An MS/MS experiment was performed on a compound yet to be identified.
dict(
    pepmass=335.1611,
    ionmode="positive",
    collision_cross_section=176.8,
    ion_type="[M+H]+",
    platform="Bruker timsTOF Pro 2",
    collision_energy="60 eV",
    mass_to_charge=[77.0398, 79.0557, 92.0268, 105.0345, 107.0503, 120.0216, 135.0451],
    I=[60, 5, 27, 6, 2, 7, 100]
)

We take [M+H]+, so the intact neutral weighs 335.1611 - 1.0073 = 334.1538 Da.
Searched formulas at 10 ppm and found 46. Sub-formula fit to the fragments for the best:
C10H22N8O3S +0.8 ppm, 100%
C18H18N6O -1.2 ppm, 100%
C10H20ClFN10 -2.0 ppm, 100%
C17H22N2O5 +2.8 ppm, 100%
C17H22F4O2 -5.3 ppm, 100%
C18H18N6O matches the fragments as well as C17H22N2O5; still, the formula is C17H22N2O5 (+2.8 ppm, RDBE 8).
Sub-formulas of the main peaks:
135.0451 C8H7O2+, loss of C9H16N2O3; methylenedioxybenzyl or methoxybenzoyl
120.0216 C7H4O2+, loss of C10H19N2O3
105.0345 C7H5O+, loss of C10H18N2O4; benzoyl
92.0268 C6H4O+, loss of C11H19N2O4
79.0557 C6H7+, loss of C11H16N2O5
77.0398 C6H5+, loss of C11H18N2O5; phenyl
In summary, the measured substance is COc1ccccc1C(=O)N1CCN(C2(C(=O)O)CCOC2)CC1, of composition C17H22N2O5.
